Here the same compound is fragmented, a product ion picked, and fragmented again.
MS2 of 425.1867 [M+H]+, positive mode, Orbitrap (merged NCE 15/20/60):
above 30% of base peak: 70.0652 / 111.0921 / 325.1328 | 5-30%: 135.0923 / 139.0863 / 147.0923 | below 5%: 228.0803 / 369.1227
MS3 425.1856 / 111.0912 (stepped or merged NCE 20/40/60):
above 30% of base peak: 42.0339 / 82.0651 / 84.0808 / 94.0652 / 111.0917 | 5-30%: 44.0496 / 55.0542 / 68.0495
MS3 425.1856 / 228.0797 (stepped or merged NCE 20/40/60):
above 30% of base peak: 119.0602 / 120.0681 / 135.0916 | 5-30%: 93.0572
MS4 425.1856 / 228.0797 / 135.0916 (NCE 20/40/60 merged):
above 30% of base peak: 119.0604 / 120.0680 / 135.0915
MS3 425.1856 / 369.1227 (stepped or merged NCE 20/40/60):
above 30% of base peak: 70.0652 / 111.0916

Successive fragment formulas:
C19H29N4O5S+, minus C13H18N2O5S gives C6H11N2+
C19H29N4O5S+, minus C10H15NO3 gives C9H14N3O2S+, minus CH3NO2S gives C8H11N2+
C19H29N4O5S+, minus C4H8 gives C15H21N4O5S+
{"formula": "C19H28N4O5S", "smiles": "c12ccccc1N(CCNC(=O)C1CCCN1C(=O)OC(C)(C)C)S(=O)(=O)N2C"}
